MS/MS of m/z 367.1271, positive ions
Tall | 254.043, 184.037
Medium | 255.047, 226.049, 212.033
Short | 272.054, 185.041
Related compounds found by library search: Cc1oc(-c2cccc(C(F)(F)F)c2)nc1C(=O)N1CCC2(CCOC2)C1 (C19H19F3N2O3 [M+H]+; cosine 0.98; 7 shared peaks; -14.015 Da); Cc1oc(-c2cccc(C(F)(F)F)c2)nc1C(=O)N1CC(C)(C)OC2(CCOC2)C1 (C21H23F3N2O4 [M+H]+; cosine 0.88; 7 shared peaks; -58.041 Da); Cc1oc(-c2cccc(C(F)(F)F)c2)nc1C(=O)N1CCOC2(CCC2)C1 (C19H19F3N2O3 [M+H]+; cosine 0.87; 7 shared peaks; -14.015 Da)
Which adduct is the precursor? [M+H]+
Which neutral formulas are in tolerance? C18H17F3N2O3 (+1.9 ppm), C23H23ClS (-2.9 ppm), C11H22F4N4OS2 (+7.4 ppm), C13H16ClFN10 (-9.2 ppm); 120 CHNOPSFCl formulas within 10 ppm
What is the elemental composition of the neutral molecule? C18H17F3N2O3
Annotated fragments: 254.043 C12H7F3NO2+; 226.049 C11H7F3NO+; 212.033 C10H5F3NO+; 184.037 C9H5F3N+
Which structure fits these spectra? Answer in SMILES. Cc1oc(-c2cccc(C(F)(F)F)c2)nc1C(=O)N1CC(O)C2(CC2)C1
Instrument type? Bruker timsTOF Pro 2
Collision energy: 40 eV
Collision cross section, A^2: 188.6
